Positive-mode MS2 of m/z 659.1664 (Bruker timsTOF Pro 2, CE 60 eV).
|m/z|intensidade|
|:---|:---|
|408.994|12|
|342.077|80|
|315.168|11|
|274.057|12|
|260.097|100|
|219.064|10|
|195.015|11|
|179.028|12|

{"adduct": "[2M+Na]+", "neutral_mass": "318.0884", "formula": "C15H15ClN4O2", "precursor_ion": "C30H30Cl2N8NaO4+"}
